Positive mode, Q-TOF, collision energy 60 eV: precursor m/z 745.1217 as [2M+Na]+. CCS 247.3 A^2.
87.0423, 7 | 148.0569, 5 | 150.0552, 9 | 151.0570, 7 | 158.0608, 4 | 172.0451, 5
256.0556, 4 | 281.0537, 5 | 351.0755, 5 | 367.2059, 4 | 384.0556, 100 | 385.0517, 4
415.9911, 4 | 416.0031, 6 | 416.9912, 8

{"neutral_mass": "361.0667", "formula": "C15H15N5O2S2", "smiles": "NC(=O)c1cnn(CCc2nc3sc4c(c3c(=O)[nH]2)CCSC4)c1"}
